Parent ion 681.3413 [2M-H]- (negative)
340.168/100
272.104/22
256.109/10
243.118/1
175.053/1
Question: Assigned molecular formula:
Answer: C19H23N3O3
Question: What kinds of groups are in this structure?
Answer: amide, alcohol, benzene ring, imidazole
Question: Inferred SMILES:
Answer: O=C(c1ccc2c(c1)[nH]c(=O)n2C1CCCC1)N1CC(O)(C2CC2)C1
Question: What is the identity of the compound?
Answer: 1-cyclopentyl-5-(3-cyclopropyl-3-hydroxyazetidine-1-carbonyl)-2,3-dihydro-1H-1,3-benzodiazol-2-one
Question: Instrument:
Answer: Bruker timsTOF Pro 2
Question: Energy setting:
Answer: 60 eV
Question: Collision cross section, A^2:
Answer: 269.3
